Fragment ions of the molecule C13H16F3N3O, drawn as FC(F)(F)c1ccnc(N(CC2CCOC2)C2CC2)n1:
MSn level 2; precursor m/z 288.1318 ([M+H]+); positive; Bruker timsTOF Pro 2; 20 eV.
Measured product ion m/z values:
288.1324 100 C13H17F3N3O+
218.0906 87 C9H11F3N3+
176.0436 14 C6H5F3N3+
216.0750 7 C9H9F3N3+
190.0590 6 C7H7F3N3+
83.0493 3 C5H7O+
CCS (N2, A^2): 156.9
